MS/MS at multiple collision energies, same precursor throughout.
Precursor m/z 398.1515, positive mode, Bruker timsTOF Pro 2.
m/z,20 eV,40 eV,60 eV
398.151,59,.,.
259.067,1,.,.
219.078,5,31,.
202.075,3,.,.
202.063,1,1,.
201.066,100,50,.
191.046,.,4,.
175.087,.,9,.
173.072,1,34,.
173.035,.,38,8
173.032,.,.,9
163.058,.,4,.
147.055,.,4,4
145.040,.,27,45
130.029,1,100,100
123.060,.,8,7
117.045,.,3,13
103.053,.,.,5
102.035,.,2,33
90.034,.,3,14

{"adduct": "[M+H]+", "fragments": "201.066 C11H9N2O2+, 145.040 C8H5N2O+", "formula": "C21H20FN3O4", "smiles": "Fc1ccc(CCNC(=O)COC(=O)c2nn(CC)c(=O)c3ccccc23)cc1", "name": "{[2-(4-fluorophenyl)ethyl]carbamoyl}methyl 3-ethyl-4-oxo-3,4-dihydrophthalazine-1-carboxylate"}
